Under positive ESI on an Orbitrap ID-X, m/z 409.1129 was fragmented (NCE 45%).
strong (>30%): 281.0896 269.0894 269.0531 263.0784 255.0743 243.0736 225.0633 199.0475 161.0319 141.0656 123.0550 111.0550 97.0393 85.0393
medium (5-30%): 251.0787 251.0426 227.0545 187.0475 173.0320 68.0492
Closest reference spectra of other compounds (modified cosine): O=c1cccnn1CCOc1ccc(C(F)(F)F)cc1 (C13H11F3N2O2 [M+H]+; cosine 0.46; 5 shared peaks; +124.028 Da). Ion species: [M+H]+. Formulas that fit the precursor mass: C19H11F3N8 (-0.6 ppm), C13H21N4O9P (+2.5 ppm), C18H15F3N4O4 (+2.7 ppm), C11H23F2N4O6PS (+3.0 ppm), C14H30Cl2N2O3S2 (-4.6 ppm); 104 CHNOPSFCl formulas within 5 ppm. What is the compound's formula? C18H15F3N4O4. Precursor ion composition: C18H16F3N4O4+. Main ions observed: 269.0531 C12H8F3N2O2+, 243.0736 C11H10F3N2O+, 123.0550 C6H7N2O+, 111.0550 C5H7N2O+, 97.0393 C4H5N2O+. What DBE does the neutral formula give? 12. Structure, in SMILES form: O=C1C=CN(c2c(F)cc(N3CC(CNc4ccon4)OC3=O)c(F)c2F)CC1. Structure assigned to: Contezolid.
